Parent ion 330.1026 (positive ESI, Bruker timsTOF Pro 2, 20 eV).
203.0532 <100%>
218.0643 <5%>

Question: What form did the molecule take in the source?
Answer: [M+H]+
Question: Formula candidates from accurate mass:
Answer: C10H18F3N5S2 (-0.8 ppm), C15H15N5O2S (+2.1 ppm), C12H13F6N3O (-2.9 ppm), C14H17ClFN3O3 (+3.3 ppm); 64 CHNOPSFCl formulas within 10 ppm
Question: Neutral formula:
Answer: C15H15N5O2S
Question: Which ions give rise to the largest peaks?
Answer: 218.0643 C12H12NOS+; 203.0532 C12H11OS+
Question: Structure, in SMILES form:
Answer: C(C(=O)NCc1cc(-c2ccc(OC)cc2)cs1)n1cnnn1
